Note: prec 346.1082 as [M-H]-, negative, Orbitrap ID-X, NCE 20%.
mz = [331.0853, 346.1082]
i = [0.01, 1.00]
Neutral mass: 347.1158. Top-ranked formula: C21H17NO4. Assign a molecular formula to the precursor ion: C21H16NO4-. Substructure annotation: amide; methoxy; benzene ring; furan. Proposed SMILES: COc1cc(OC)cc(C(=O)Nc2ccc3c(c2)oc2ccccc23)c1.
